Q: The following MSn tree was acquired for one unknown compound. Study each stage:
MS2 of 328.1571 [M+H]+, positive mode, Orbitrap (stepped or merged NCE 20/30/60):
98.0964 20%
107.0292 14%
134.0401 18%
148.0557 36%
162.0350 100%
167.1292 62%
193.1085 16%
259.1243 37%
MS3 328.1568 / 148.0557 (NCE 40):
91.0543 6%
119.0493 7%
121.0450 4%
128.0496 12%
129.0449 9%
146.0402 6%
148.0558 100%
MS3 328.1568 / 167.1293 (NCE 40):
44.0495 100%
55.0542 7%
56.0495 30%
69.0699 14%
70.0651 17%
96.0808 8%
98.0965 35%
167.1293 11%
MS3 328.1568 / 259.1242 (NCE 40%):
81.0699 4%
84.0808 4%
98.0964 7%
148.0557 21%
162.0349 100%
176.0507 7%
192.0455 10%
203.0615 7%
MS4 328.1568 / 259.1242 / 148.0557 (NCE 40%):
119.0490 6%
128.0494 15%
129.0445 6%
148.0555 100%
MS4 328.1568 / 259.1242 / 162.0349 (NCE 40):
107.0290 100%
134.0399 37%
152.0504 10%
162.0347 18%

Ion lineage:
C17H19FN5O+, minus C9H4FNO gives C8H15N4+
C17H19FN5O+, minus C2H3N3 gives C15H16FN2O+, minus C6H11N gives C9H5FNO+
Formula	C17H18FN5O
Smiles	O=C(c1cc2cc(F)ccc2[nH]1)N1CCCC(Cn2ccnn2)C1
